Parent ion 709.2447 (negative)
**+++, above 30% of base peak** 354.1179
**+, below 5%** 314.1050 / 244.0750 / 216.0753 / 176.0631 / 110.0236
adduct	[2M-H]-
formula	C15H16F3N5O2
fragments	354.1179 C15H15F3N5O2-
name	3-methoxy-6-{3-[5-(trifluoromethyl)-1H-imidazol-2-yl]piperidine-1-carbonyl}pyridazine
smiles	COc1ccc(C(=O)N2CCCC(c3ncc(C(F)(F)F)[nH]3)C2)nn1
instrument	Bruker timsTOF Pro 2
collision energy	60 eV
ccs	238.4
